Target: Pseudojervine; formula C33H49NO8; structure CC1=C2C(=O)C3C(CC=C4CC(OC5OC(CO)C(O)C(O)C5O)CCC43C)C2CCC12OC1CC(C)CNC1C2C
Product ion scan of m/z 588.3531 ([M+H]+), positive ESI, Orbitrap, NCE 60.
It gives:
114.0913 (100), 67.0541 (89), 109.1011 (79), 84.0807 (64), 149.0962 (41), 81.0698 (37), 121.1012 (36), 85.0647 (32), 107.0855 (24), 105.0698 (21), 145.1013 (21), 93.0698 (20)
